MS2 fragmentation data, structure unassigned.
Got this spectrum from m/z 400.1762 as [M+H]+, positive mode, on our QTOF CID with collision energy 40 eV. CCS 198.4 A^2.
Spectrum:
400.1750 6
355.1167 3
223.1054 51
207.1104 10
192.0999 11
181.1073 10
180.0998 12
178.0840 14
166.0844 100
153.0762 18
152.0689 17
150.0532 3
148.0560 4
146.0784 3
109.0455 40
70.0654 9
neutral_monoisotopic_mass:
399.1682
Precursor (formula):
C18H22F4N5O+
Main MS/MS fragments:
223.1054 C9H14F3N2O+, 180.0998 C8H13F3N+, 178.0840 C8H11F3N+, 166.0844 C7H11F3N+, 152.0689 C6H9F3N+
What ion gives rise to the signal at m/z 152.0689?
C6H9F3N+
How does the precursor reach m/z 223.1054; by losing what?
C9H8FN3
What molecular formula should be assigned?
C18H21F4N5O
Note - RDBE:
9
What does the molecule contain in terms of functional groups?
amide, tertiary amine, benzene ring, piperidine, trifluoromethyl, aryl fluoride
Give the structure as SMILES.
CCN1CCC(NC(=O)c2cn(Cc3cccc(F)c3)nn2)(C(F)(F)F)CC1
